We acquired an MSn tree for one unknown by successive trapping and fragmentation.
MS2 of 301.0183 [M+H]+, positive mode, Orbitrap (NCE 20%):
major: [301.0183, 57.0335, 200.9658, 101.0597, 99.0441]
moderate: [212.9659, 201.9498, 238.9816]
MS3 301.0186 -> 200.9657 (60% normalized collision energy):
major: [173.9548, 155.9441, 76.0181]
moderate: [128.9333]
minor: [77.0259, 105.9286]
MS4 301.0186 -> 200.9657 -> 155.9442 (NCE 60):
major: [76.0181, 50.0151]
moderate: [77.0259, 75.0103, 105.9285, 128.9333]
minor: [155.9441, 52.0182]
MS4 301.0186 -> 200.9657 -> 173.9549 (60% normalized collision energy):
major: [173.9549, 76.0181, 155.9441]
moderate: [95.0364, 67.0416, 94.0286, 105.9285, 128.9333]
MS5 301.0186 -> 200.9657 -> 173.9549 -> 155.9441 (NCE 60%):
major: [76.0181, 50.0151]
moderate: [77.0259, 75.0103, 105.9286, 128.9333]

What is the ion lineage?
C11H14BrN2O3+ -(C5H8O2)-> C6H6BrN2O+ -(CH3NO)-> C5H3BrN+
C11H14BrN2O3+ -(C5H8O2)-> C6H6BrN2O+ -(CHN)-> C5H5BrNO+ -(H2O)-> C5H3BrN+
Which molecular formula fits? C11H13BrN2O3
Compound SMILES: O=C(NCC1COCCO1)c1ncccc1Br
